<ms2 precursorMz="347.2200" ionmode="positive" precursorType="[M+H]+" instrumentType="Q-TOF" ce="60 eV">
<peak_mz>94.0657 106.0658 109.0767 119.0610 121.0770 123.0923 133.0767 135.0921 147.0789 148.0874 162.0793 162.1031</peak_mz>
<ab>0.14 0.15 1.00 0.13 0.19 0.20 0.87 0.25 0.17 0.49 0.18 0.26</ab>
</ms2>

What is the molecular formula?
C17H26N6O2
In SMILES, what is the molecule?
CCCCc1noc(CNC2CC(=O)N(C)C2c2cnn(C)c2C)n1
